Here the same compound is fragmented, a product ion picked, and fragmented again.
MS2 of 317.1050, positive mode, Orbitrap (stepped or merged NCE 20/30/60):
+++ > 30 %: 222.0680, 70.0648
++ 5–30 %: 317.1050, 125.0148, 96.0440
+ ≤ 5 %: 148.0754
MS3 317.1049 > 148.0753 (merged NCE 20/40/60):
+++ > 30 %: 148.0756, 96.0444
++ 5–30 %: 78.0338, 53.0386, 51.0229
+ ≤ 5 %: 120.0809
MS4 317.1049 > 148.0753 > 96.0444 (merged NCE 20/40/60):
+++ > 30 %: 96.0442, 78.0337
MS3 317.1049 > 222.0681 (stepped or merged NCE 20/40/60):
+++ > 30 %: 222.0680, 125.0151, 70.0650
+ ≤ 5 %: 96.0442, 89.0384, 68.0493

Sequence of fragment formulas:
C17H18ClN2O2+ -(C8H8ClNO)-> C9H10NO+ -(C4H4)-> C5H6NO+
C17H18ClN2O2+ -(C5H5NO)-> C12H13ClNO+
ADDUCT: [M+H]+
FORMULA: C17H17ClN2O2
SMILES: c1cc(Cl)ccc1CC(=O)N1CCC(Oc2ccccn2)C1
